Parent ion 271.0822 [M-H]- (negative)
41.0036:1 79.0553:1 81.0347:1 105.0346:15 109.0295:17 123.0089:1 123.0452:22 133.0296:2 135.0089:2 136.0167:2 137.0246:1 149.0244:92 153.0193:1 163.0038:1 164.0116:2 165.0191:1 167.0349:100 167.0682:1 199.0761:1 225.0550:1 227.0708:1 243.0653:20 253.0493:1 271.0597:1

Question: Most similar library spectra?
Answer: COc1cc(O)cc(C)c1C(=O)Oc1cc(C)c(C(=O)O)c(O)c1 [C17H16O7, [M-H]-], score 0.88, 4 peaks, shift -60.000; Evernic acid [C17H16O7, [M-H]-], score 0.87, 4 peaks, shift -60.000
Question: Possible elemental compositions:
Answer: C12H16O7 (-0.5 ppm), C8H12F4N4O2 (-0.6 ppm), C10H16ClF3N2O (-3.1 ppm), C9H8N10O (+4.5 ppm); 16 CHNOPSFCl formulas within 5 ppm
Question: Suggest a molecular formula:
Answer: C12H16O7
Question: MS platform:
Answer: Orbitrap ID-X
Question: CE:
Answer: NCE 30%
